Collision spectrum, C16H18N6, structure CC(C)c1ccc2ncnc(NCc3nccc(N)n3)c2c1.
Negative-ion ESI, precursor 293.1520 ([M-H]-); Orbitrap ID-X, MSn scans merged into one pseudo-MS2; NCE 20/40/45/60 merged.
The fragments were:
67.0297 23
94.0409 20 C4H4N3-
184.0871 4 C11H10N3-
251.1292 5
293.1516 100 C16H17N6-
